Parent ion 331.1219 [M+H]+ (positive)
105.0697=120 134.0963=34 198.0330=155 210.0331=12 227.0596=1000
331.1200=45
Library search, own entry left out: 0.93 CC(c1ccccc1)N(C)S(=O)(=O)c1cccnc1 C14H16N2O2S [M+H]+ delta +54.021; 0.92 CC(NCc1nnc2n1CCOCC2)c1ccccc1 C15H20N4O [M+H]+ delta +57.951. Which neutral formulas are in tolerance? C13H22ClF3N2S (+0.6 ppm), C16H18N4O2S (-1.3 ppm), C11H22O11 (-4.8 ppm); 30 CHNOPSFCl formulas within 5 ppm. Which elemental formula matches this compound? C16H18N4O2S. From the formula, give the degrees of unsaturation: 10. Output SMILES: Cc1nnc(NC(=O)C2CC(=O)N(C(C)c3ccccc3)C2)s1. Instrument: Orbitrap ID-X. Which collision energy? NCE 15%.
